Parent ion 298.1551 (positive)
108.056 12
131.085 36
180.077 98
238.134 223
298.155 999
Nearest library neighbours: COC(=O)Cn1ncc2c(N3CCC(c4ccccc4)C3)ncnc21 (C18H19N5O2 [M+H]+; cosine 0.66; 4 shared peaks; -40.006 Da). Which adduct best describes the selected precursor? [M+H]+. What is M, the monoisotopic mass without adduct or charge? 297.1477. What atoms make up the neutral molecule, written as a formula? C17H19N3O2. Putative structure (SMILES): COC(=O)c1cc(C)nc(N2CCC(c3ccccc3)C2)n1. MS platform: Orbitrap ID-X. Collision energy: NCE 20.
